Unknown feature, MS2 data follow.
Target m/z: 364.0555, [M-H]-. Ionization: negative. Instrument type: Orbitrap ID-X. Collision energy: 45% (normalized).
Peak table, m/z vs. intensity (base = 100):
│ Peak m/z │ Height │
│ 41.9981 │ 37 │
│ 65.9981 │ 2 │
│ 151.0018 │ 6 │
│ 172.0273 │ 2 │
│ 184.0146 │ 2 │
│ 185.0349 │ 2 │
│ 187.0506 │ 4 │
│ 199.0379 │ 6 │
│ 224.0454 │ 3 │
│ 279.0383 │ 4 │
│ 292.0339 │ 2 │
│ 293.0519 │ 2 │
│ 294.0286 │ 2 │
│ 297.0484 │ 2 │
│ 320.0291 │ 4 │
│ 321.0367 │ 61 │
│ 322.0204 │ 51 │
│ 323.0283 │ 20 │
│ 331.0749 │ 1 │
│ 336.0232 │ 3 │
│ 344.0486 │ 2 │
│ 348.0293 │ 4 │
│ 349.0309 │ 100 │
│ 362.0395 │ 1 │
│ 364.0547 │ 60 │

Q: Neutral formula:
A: C19H12FN3O2S
Q: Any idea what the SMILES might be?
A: CC1=NN=C(c2cc3c(F)cccc3s2)c2cc3oc(=O)[nH]c3cc2C1
Q: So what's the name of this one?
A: Afizagabar
